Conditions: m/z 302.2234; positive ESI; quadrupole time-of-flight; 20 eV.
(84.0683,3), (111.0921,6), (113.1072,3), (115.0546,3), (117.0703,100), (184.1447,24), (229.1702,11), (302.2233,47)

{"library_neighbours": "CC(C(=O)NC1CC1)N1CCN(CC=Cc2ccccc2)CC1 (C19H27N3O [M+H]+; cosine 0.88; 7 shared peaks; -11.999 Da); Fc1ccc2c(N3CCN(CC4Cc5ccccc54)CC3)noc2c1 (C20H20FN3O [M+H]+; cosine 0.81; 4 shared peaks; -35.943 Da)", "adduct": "[M+H]+", "candidate_formulas": "C18H27N3O (+2.4 ppm), C11H24FN9 (+7.5 ppm), C15H31N3OS (-8.8 ppm); 8 CHNOPSFCl formulas within 10 ppm", "formula": "C18H27N3O", "precursor_ion": "C18H28N3O+", "fragments": "229.1702 C15H21N2+; 184.1447 C9H18N3O+; 117.0703 C9H9+", "smiles": "CCNC(=O)C(C)N1CCN(CC=Cc2ccccc2)CC1"}
